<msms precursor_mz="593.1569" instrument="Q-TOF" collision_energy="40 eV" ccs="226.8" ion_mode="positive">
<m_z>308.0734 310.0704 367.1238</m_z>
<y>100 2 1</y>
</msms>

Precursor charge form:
[2M+Na]+
Predicted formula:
C13H16FNO3S
Annotated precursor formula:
C26H32F2N2NaO6S2+
